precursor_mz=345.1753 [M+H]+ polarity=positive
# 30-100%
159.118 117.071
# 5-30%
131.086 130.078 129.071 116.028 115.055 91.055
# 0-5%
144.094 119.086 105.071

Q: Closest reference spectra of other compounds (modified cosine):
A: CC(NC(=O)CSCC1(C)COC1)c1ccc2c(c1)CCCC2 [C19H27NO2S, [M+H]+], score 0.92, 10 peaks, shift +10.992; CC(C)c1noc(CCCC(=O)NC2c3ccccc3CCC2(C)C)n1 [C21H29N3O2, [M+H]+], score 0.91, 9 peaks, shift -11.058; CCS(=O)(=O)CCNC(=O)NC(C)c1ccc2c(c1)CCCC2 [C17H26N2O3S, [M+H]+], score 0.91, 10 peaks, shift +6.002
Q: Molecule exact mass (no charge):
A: 344.1671
Q: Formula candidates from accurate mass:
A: C16H31Cl2FO2 (-1.4 ppm), C18H24N4OS (+2.7 ppm), C13H30FN2O3PS (-5.4 ppm), C11H21FN10S (+7.2 ppm), C18H21FN4O2 (+9.2 ppm); 50 CHNOPSFCl formulas within 10 ppm
Q: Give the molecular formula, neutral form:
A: C18H24N4OS
Q: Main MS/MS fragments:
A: 159.118 C12H15+, 131.086 C10H11+, 117.071 C9H9+
Q: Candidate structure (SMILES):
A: Cc1nnc(SCCC(=O)NC(C)c2ccc3c(c2)CCCC3)[nH]1
Q: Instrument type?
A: Bruker timsTOF Pro 2
Q: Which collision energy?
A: 60 eV
Q: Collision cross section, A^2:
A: 178.9
